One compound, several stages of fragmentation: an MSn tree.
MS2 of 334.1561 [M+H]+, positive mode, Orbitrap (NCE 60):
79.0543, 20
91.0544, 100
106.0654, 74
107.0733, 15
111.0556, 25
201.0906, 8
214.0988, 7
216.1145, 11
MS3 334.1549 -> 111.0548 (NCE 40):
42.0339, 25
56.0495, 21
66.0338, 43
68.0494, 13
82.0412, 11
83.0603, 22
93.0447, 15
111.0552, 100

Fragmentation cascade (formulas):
C20H20N3O2+ -(C15H13NO)-> C5H7N2O+
FORMULA	C20H19N3O2
SMILES	Cc1ccc(Oc2ccc(N(C)C(=O)Cc3ccccc3)cc2)nn1
